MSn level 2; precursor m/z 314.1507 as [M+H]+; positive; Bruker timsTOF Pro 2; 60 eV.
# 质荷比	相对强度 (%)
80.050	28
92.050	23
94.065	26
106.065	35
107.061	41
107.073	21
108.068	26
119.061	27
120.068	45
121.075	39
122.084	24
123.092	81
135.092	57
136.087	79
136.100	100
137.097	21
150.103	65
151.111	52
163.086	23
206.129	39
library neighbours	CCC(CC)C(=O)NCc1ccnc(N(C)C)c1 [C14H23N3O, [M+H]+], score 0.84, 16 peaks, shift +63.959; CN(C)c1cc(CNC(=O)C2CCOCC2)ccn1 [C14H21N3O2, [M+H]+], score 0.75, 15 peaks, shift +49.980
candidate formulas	C17H19N3O3 (+2.5 ppm), C11H21F2N3O5 (-4.8 ppm), C8H24N7O2PS (-5.0 ppm), C13H23F3NO2P (+5.0 ppm); 34 CHNOPSFCl formulas within 10 ppm
formula	C17H19N3O3
fragments	150.103 C8H12N3+; 136.100 C8H12N2+; 136.087 C7H10N3+; 135.092 C8H11N2+; 123.092 C7H11N2+
smiles	CN(C)c1cc(CNC(=O)C2COc3ccccc3O2)ccn1
